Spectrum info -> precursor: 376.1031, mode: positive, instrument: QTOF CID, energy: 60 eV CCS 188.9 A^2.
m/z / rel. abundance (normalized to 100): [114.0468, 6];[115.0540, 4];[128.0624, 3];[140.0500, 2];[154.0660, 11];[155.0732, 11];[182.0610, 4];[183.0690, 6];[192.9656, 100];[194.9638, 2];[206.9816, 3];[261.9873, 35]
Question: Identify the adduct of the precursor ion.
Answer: [M+H]+
Question: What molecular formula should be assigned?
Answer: C18H22BrN3O
Question: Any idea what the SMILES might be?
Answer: C1C(CNC)CCN1C(=O)c1ccc(-c2cccc(Br)c2)n1C
Question: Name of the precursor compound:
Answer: ({1-[5-(3-bromophenyl)-1-methyl-1H-pyrrole-2-carbonyl]pyrrolidin-3-yl}methyl)(methyl)amine
